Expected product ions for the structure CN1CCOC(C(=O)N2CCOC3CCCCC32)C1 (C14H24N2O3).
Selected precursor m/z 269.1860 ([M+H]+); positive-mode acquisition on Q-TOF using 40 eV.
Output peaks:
- Mid, 5-30%: 70.0656 [C4H8N+] / 72.0810 [C4H10N+] / 142.1229 [C8H16NO+]
- High, >30%: 100.0760 [C5H10NO+]
Ion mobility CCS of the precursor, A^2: 161.9
